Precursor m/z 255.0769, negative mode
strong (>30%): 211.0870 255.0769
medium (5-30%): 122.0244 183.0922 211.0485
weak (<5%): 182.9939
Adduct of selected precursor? [M-H]-. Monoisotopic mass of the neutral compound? 256.0848. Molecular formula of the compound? C14H12N2O3. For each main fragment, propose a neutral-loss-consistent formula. 211.0870 C13H11N2O-; 183.0922 C12H11N2-. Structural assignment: Cc1cccc(C(=O)O)c1NC(=O)c1ccncc1. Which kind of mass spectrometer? Orbitrap ID-X. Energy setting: NCE 20.
